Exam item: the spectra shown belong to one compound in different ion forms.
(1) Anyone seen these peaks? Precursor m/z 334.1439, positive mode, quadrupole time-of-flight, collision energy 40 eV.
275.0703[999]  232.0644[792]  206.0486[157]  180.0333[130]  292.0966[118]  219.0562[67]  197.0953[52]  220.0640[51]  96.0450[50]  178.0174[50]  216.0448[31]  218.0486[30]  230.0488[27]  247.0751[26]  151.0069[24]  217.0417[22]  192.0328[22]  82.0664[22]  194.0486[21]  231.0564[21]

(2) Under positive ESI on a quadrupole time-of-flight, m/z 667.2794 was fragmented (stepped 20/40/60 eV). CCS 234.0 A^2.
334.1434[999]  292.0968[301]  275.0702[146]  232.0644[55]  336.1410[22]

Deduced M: 333.1366 from 334.1439 as [M+H]+; 333.1361 from 667.2794 as [2M+H]+.
Formula: C16H20ClN5O
Fragments: from the [2M+H]+ precursor, 334.1434 C16H21ClN5O+, 292.0968 C13H15ClN5O+, 275.0702 C13H12ClN4O+, 232.0644 C12H11ClN3+
Smiles: Cc1c(Cl)cnc(N2CCC3C(C2)NC(=O)N3C(C)C)c1C#N
